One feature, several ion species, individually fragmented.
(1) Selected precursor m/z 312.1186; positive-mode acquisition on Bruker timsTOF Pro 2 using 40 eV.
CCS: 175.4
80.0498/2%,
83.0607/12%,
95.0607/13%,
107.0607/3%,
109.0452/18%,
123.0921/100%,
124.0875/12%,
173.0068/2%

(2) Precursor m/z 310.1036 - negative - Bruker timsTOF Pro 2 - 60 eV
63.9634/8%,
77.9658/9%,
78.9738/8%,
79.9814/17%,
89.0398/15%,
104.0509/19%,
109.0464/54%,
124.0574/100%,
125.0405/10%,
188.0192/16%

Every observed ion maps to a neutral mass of 311.1113 from 312.1186 as [M+H]+, 311.1109 from 310.1036 as [M-H]-.
Q: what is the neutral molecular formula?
C14H18FN3O2S
Formula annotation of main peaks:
from the [M+H]+ precursor, 123.0921 C7H11N2+; 109.0452 C7H6F+; 107.0607 C6H7N2+; 83.0607 C4H7N2+
Top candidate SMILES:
Cc1cc(F)cc(S(=O)(=O)NC(C)(C)c2cnn(C)c2)c1
